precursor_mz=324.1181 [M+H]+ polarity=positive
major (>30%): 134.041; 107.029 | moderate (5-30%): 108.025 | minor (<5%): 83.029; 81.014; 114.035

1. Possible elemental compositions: C15H18FN3O2S (+1.4 ppm), C17H19ClFNO2 (+6.2 ppm), C15H13N7O2 (-7.0 ppm), C8H19F2N3O8 (-9.9 ppm); 54 CHNOPSFCl formulas within 10 ppm
2. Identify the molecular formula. C15H18FN3O2S
3. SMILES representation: N#Cc1ccc(CN2CCC(S(=O)(=O)NC3CC3)C2)c(F)c1
4. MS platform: Bruker timsTOF Pro 2
5. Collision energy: 60 eV
6. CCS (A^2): 175.8
